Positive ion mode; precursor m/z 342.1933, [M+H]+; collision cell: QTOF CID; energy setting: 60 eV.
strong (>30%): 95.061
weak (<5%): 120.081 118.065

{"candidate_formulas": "C18H23N5O2 (+2.5 ppm), C14H31NO6S (-3.5 ppm), C10H27N7O4S (+4.4 ppm), C16H33Cl2NO2 (-8.2 ppm); 32 CHNOPSFCl formulas within 10 ppm", "formula": "C18H23N5O2", "name": "1-methyl-1-[(1-methyl-1H-pyrazol-4-yl)methyl]-3-(5-methyl-2-oxo-1-phenylpyrrolidin-3-yl)urea", "smiles": "CC1CC(NC(=O)N(C)Cc2cnn(C)c2)C(=O)N1c1ccccc1"}
